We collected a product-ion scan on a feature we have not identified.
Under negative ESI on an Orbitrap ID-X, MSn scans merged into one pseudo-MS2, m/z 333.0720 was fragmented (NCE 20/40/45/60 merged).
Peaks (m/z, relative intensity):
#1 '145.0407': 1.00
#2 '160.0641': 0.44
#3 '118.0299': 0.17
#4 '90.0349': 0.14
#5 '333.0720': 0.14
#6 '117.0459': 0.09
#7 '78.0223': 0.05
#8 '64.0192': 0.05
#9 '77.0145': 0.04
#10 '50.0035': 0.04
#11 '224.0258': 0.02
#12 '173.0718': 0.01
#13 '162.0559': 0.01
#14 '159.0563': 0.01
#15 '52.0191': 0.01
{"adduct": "[M-H]-", "formula": "C16H15FN2O3S", "smiles": "CN1C(=O)Cc2cc(NS(=O)(=O)Cc3ccc(F)cc3)ccc21"}
